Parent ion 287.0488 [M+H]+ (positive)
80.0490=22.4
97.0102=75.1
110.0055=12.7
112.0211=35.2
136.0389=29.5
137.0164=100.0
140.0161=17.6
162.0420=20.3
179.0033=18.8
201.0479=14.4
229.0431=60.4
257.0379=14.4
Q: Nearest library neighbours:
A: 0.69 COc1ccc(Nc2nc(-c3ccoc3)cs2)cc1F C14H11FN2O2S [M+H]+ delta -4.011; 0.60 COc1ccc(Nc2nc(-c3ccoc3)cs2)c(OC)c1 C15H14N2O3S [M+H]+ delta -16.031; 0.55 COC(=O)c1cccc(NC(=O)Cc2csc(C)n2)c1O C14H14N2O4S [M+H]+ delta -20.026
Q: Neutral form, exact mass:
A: 286.0412
Q: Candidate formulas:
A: C14H10N2O3S (+1.1 ppm), C9H13F3N2OS2 (-2.2 ppm), C17H6F4 (+3.4 ppm), C9H17Cl2N2O2P (+3.7 ppm), C8H11N6O2PS (+4.7 ppm); 26 CHNOPSFCl formulas within 5 ppm
Q: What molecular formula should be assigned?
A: C14H10N2O3S
Q: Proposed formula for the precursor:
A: C14H11N2O3S+
Q: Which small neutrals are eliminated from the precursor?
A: CH2O (formaldehyde) to 257.0379
Q: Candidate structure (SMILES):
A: c1cc(-c2csc(Nc3ccc4c(c3)OCO4)n2)co1
Q: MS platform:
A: Orbitrap ID-X
Q: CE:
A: NCE 60%
